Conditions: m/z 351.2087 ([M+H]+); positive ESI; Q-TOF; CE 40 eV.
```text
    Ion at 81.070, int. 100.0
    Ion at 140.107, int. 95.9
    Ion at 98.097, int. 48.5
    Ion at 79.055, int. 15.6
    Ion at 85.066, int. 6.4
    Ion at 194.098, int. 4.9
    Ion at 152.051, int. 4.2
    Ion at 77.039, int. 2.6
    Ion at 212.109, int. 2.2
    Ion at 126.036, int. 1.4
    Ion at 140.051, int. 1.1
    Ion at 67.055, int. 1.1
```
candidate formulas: C19H27FN2O3 (+2.4 ppm), C18H32ClFO3 (-2.8 ppm), C12H24F2N8O2 (+6.8 ppm), C14H25F3N6O (-7.9 ppm), C24H27FO (-9.1 ppm); 34 CHNOPSFCl formulas within 10 ppm
formula: C19H27FN2O3
smiles: CC(=O)NC1CCC(Nc2cc(F)ccc2OCC2CCCO2)CC1
